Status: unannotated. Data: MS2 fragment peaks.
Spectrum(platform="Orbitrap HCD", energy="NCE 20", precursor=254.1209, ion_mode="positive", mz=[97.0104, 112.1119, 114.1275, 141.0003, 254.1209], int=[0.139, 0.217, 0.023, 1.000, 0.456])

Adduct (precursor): [M+H]+. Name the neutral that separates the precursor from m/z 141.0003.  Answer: C7H15N. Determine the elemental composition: C13H19NO2S. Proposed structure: CC1CCCC(C)N1Cc1ccc(C(=O)O)s1.
